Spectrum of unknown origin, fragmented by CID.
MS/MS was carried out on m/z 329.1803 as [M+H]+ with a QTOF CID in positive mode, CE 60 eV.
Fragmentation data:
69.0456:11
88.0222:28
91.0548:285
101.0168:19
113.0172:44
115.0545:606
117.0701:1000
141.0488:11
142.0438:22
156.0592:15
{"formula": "C18H24N4S", "groups": "tertiary amine; aniline nitrogen; benzene ring", "smiles": "C1CN(c2nc(CC)ns2)CCCN1C1CCc2ccccc21"}
